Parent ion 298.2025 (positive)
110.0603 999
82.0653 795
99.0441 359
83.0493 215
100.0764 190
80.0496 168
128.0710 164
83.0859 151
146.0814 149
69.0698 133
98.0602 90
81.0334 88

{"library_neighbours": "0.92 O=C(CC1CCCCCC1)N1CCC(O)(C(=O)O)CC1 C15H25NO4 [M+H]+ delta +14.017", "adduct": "[M+H]+", "neutral_mass": "297.1940", "candidate_formulas": "C13H28FNO5 (+0.2 ppm), C16H27NO4 (+4.1 ppm), C14H24FN5O (-4.3 ppm), C16H28ClN3 (-6.6 ppm), C12H29FN3O2P (-9.8 ppm); 13 CHNOPSFCl formulas within 10 ppm", "formula": "C16H27NO4", "fragments": "128.0710 C6H10NO2+; 110.0603 C6H8NO+; 100.0764 C5H10NO+; 99.0441 C5H7O2+; 83.0859 C6H11+; 83.0493 C5H7O+; 82.0653 C5H8N+; 80.0496 C5H6N+", "smiles": "CC1(C)CCC(CC(=O)N2CCC(O)(C(=O)O)CC2)CC1", "name": "1-[2-(4,4-dimethylcyclohexyl)acetyl]-4-hydroxypiperidine-4-carboxylic acid", "instrument": "Bruker timsTOF Pro 2", "collision_energy": "60 eV", "ccs": "177.2"}
